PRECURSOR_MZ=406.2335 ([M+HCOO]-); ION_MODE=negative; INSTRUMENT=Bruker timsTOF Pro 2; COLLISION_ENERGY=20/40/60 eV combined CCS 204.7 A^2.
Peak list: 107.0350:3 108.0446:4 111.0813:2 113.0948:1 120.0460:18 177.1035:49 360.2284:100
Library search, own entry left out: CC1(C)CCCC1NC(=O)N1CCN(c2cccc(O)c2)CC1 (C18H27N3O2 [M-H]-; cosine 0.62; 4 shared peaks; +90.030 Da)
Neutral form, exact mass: 361.2365
Formula: C20H31N3O3
Neutral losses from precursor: CH2O2 (formic acid from the adduct) to 360.2284
Compound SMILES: CC1CCCCC1OCCNC(=O)N1CCN(c2cccc(O)c2)CC1
